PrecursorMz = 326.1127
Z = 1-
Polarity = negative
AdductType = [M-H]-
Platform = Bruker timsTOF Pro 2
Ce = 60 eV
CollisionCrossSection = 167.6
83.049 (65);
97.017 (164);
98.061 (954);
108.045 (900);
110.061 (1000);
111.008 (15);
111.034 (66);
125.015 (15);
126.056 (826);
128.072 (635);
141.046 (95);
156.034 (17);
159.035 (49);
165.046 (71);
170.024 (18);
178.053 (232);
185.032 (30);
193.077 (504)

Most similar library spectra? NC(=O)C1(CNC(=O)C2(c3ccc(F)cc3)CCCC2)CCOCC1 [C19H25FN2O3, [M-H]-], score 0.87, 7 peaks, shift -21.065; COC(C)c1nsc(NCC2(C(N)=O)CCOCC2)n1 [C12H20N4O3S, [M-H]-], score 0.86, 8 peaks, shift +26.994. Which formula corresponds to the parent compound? C15H16F3N3O2. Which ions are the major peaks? 193.077 C13H9N2-, 128.072 C6H10NO2-, 126.056 C6H8NO2-, 110.061 C6H8NO-, 108.045 C6H6NO-, 98.061 C5H8NO-, 97.017 C4H3NO2-, 83.049 C5H7O-. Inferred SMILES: N#Cc1ccc(C(F)(F)F)c(NCC2(C(N)=O)CCOCC2)c1.
